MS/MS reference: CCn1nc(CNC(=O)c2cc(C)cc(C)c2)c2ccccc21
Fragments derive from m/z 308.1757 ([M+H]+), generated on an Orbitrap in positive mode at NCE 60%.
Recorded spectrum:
>30%: 131.0603 [C8H7N2+] 159.0917 [C10H11N2+]
5-30%: 104.0493 [C7H6N+] 107.0490 133.0648 [C9H9O+]
<5%: 95.0490 105.0697 [C8H9+] 123.0804
